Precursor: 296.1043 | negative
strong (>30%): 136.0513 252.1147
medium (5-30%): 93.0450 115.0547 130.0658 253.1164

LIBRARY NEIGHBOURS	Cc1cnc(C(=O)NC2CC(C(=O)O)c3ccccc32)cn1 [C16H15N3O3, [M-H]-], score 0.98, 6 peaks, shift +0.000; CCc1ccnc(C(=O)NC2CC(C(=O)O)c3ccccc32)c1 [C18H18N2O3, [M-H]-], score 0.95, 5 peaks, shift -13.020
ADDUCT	[M-H]-
FORMULA	C16H15N3O3
FRAGMENTS	252.1147 C15H14N3O-, 136.0513 C6H6N3O-, 130.0658 C9H8N-, 115.0547 C9H7-, 93.0450 C5H5N2-
NEUTRAL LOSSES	CO2 (carbon dioxide) to 252.1147
SMILES	c12ccccc1C(NC(=O)c1cc(C)ncn1)CC2C(=O)O
INSTRUMENT	Bruker timsTOF Pro 2
COLLISION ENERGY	stepped 20/40/60 eV
CCS	183.6
